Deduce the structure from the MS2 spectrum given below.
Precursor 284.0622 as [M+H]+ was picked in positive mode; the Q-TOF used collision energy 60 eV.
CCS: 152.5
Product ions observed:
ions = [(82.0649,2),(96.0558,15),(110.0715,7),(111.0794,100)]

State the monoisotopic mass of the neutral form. 283.0546
Main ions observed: 110.0715 C5H8N3+; 96.0558 C4H6N3+
Give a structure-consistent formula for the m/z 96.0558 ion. C4H6N3+
The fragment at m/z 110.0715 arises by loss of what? C7H7ClOS
State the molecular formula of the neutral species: C12H14ClN3OS
Ring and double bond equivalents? 7
Inferred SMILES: Cc1nnc(CS(=O)Cc2cccc(Cl)c2)n1C
Identified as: 3-{[(3-chlorophenyl)methanesulfinyl]methyl}-4,5-dimethyl-4H-1,2,4-triazole
